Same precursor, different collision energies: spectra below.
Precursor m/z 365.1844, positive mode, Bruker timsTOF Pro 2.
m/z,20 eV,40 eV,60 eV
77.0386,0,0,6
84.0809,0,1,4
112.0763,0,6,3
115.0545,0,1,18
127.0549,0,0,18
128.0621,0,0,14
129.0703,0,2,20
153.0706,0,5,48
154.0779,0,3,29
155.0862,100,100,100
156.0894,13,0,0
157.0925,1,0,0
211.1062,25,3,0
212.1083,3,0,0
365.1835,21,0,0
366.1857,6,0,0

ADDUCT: [M+H]+
FORMULA: C20H23F3N2O
SMILES: c12ccccc1cccc2C(C)N1CCC(C(=O)NCC(F)(F)F)CC1
NAME: 1-[1-(naphthalen-1-yl)ethyl]-N-(2,2,2-trifluoroethyl)piperidine-4-carboxamide
